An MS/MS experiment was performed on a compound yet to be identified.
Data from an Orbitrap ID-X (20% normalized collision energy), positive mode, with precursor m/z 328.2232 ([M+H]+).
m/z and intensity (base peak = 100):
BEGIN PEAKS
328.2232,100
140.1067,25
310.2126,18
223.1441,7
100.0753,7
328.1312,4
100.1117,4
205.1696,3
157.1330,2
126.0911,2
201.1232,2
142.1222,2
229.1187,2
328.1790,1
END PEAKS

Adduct [M+H]+ -> M = 328.2232 - 1.0073 = 327.2159 Da
Formula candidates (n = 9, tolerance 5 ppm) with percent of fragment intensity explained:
C16H29N3O4 +0.4 ppm, 100%
C14H31F2N3OS +1.0 ppm, 49%
C9H29N9O2S -1.7 ppm, 59%
C11H30ClN7O2 +3.0 ppm, 39%
C10H30N7O3P +3.5 ppm, 33%
The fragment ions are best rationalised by C16H29N3O4 (delta +0.4 ppm, RDBE 4).
Formulas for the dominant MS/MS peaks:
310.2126 C16H28N3O3+, loss of water (H2O)
223.1441 C12H19N2O2+, loss of C4H11NO2
140.1067 C8H14NO+, loss of C8H16N2O3
100.1117 C6H14N+, loss of C10H16N2O4
100.0753 C5H10NO+, loss of C11H20N2O3; methylene-morpholinium
Verdict: CC1CCN(C(=O)C(=O)NCC(C)(O)CN2CCOCC2)CC1 (formula C16H29N3O4).
